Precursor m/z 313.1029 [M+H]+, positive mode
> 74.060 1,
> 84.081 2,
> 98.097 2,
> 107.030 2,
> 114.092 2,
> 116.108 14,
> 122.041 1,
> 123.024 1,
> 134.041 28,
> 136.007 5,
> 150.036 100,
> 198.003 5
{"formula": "C14H17FN2O3S", "precursor_ion": "C14H18FN2O3S+", "fragments": "198.003 C8H5FNO2S+; 136.007 C3H6NO3S+; 134.041 C8H5FN+; 116.108 C6H14NO+", "smiles": "CC1COCCN(S(=O)(=O)c2c[nH]c3cccc(F)c23)C1", "instrument": "Bruker timsTOF Pro 2", "collision_energy": "40 eV"}
